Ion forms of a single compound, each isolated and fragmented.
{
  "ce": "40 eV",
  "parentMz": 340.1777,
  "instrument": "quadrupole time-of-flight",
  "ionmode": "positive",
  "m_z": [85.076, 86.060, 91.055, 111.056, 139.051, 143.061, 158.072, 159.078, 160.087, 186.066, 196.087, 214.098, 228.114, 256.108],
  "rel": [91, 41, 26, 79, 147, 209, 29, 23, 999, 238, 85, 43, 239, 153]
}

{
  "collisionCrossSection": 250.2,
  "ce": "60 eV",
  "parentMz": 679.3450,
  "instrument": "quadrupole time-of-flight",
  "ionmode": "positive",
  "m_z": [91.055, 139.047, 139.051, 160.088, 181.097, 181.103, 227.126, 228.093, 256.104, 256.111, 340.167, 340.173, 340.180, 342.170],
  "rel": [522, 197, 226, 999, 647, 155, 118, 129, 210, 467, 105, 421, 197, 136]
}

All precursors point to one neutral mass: 339.1704 from 340.1777 as [M+H]+, 339.1689 from 679.3450 as [2M+H]+.
Q: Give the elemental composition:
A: C18H21N5O2
Q: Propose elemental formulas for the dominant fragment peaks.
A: from the [2M+H]+ precursor, 181.097 C9H13N2O2+, 160.088 C9H10N3+, 139.051 C6H7N2O2+
Q: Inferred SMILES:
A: CCCc1noc(CCCC(=O)Nc2cccc(-c3ncc[nH]3)c2)n1
